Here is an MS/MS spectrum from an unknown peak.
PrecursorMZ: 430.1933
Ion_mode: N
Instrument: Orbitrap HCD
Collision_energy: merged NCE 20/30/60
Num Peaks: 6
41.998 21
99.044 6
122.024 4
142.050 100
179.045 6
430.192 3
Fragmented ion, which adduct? [M-H]-. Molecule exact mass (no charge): 431.2020. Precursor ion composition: C23H26F2N3O3-. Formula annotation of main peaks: 142.050 C6H8NO3-, 99.044 C5H7O2-, 41.998 CNO-. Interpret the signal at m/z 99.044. C5H7O2-. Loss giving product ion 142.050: C17H18F2N2. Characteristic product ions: 41.998 = cyanate. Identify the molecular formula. C23H27F2N3O3. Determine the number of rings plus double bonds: 11. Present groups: carboxylic acid, tertiary amine, urea, benzene ring, piperazine, aryl fluoride. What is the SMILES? CC(C)C(NC(=O)N1CCN(C(c2ccc(F)cc2)c2ccc(F)cc2)CC1)C(=O)O.
